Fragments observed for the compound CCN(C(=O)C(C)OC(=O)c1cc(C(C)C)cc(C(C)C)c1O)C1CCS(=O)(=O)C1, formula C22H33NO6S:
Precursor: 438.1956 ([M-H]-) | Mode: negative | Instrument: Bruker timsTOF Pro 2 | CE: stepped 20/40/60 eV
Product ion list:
89.025 9
116.072 8
177.129 48
219.140 22
221.119 100
231.139 4
247.134 16
248.167 22
320.188 52
438.196 60
